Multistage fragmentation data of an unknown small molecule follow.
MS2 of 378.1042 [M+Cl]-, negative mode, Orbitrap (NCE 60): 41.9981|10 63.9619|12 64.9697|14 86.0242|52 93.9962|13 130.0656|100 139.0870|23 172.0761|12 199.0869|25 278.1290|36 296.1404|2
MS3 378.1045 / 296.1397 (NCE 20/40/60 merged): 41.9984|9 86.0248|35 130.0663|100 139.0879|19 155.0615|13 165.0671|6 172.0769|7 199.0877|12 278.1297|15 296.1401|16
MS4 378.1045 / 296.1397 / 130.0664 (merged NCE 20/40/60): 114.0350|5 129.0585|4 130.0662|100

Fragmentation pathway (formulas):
C18H21ClN3O2S-, minus CH3ClS gives C17H18N3O2-, minus C8H10N2O2 gives C9H8N-
Q: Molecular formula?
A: C18H21N3O2S
Q: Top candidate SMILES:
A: Cc1cccc2cc(C(=O)N3CSCC3C(=O)NCC3CC3)[nH]c12
